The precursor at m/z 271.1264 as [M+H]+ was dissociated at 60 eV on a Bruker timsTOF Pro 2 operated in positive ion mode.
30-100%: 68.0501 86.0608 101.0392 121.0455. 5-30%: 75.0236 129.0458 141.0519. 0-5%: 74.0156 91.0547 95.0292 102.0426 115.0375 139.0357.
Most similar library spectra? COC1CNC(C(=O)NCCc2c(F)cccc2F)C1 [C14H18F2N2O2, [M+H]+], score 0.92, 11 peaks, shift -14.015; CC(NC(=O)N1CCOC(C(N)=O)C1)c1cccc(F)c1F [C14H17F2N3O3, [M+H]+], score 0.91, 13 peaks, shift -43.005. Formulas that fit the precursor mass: C10H17F3N2O3 (0.0 ppm), C15H20ClFO (+1.7 ppm), C14H20FO2P (+2.3 ppm), C13H16F2N2O2 (+4.2 ppm), C10H20F2N2O2S (-8.3 ppm); 22 CHNOPSFCl formulas within 10 ppm. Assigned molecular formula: C13H16F2N2O2. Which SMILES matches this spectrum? O=C(NCCc1c(F)cccc1F)C1CC(O)CN1.
